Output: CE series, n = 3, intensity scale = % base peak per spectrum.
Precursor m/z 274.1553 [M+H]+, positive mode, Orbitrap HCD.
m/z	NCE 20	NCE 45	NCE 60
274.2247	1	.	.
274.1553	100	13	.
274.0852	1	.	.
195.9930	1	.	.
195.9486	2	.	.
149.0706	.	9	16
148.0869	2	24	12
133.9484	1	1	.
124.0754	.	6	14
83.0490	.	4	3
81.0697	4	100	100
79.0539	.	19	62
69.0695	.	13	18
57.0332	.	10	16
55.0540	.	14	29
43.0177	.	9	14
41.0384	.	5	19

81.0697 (C6H9+) becomes the base peak at high energy, while 274.1553 (C15H20N3O2+) holds that role at low energy.
Anyone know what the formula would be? C15H19N3O2. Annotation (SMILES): Cc1cc(C)nc(-c2noc(C3CCCOCC3)n2)c1.
